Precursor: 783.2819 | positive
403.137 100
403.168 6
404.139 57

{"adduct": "[2M+Na]+", "formula": "C18H19F3N4O2", "instrument": "Bruker timsTOF Pro 2", "collision_energy": "20/40/60 eV combined", "ccs": "286.7"}
